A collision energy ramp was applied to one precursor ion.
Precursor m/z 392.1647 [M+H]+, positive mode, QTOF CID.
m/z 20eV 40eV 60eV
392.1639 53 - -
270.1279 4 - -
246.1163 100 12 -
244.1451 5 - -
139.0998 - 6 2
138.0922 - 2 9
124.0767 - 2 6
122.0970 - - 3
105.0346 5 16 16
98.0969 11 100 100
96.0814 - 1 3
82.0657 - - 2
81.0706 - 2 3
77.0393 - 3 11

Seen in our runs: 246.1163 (C11H20NO3S+) tops the low-energy scan, 98.0969 (C6H12N+) tops the high-energy scan.
Main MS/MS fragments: 246.1163 C11H20NO3S+, 105.0346 C7H5O+, 98.0969 C6H12N+, 77.0393 C6H5+
Chemical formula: C19H25N3O4S
Top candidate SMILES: CCCS(=O)(=O)CC(=O)N1CCCCCC1c1noc(-c2ccccc2)n1
